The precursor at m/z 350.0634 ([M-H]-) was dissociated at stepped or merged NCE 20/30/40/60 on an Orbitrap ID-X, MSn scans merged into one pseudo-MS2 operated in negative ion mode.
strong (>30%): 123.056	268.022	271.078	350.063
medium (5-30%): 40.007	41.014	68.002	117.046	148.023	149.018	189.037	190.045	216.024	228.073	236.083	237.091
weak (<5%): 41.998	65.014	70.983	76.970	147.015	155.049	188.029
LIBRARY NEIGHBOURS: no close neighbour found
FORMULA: C15H17N3O3S2
PRECURSOR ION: C15H16N3O3S2-
FRAGMENTS: 271.078 C14H13N3OS-, 268.022 C10H10N3O2S2-, 190.045 C9H8N3S-
DIAGNOSTIC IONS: 41.998 = cyanate
RDBE: 9
SMILES: C=CCCC(=O)Nc1nc(-c2ccc(NS(C)(=O)=O)cc2)cs1
